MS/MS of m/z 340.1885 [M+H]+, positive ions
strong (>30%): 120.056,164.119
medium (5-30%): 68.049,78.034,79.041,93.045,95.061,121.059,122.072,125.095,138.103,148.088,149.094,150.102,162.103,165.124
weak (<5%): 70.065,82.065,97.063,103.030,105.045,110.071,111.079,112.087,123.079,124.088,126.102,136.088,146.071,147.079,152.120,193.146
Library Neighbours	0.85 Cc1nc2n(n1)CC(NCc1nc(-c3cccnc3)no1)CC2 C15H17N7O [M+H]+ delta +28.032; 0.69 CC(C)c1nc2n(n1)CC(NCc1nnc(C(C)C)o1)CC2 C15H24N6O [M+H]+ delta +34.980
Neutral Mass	339.1808
Candidate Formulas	C17H21N7O (+1.4 ppm), C12H27FN5O3P (-6.9 ppm), C14H31ClN3O2P (-8.9 ppm), C15H31Cl2N3O (-9.4 ppm); 34 CHNOPSFCl formulas within 10 ppm
Formula	C17H21N7O
Fragments	164.119 C9H14N3+, 148.088 C8H10N3+, 138.103 C7H12N3+, 122.072 C6H8N3+, 120.056 C6H6N3+, 93.045 C5H5N2+, 78.034 C5H4N+, 68.049 C4H6N+
Rdbe	11
Smiles	c1ccc(-c2noc(CNC3CCc4nc(C(C)C)nn4C3)n2)cn1
Instrument	Bruker timsTOF Pro 2
Collision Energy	60 eV
Ccs	179.4
